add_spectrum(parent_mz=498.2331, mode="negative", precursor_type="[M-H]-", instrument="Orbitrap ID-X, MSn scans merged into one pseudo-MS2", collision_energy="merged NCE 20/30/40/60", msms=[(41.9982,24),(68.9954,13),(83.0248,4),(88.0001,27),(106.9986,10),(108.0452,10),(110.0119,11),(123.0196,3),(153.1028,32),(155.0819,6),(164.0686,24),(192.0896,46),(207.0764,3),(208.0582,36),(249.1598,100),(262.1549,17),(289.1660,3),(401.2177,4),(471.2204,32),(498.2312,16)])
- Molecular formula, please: C23H32F3N5O4
- What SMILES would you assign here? CC(C)(C)C(NC(=O)C(F)(F)F)C(=O)N1CC2C(C1C(=O)NC(C#N)CC1CCNC1=O)C2(C)C
- What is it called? Nirmatrelvir
